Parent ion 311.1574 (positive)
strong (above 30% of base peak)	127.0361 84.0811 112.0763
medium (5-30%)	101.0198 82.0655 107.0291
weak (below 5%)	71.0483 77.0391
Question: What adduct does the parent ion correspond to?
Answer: [M+H]+
Question: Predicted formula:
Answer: C16H20F2N2O2
Question: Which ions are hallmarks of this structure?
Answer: 84.0811 = tetrahydropyridinium (piperidine type)
Question: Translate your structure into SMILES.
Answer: CCN(Cc1ccc(F)cc1F)C(=O)C1CCCC(=O)N1C
Question: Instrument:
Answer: Bruker timsTOF Pro 2
Question: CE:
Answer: 60 eV
Question: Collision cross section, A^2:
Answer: 169.4
